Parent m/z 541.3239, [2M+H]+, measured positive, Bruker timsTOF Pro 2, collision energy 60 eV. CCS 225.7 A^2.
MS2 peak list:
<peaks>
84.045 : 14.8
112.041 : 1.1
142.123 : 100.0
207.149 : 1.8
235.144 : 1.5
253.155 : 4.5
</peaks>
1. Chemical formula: C13H22N2O4
2. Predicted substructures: carboxylic acid, amide, lactam
3. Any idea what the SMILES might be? CC(C)CC(CNC(=O)C1CCC(=O)N1)CC(=O)O
